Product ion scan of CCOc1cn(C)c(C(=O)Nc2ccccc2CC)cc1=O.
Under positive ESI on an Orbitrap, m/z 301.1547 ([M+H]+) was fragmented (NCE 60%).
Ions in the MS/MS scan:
质荷比,相对强度,归属
273.1236,14,C15H17N2O3+
130.0647,11,C9H8N+
128.0338,3,
126.0545,100,C6H8NO2+
125.0467,2,C6H7NO2+
124.0389,2,C6H6NO2+
112.0388,14,
108.0440,4,C6H6NO+
98.0595,2,C5H8NO+
80.0490,7,C5H6N+
70.0647,2,
55.0539,3,
53.0383,4,
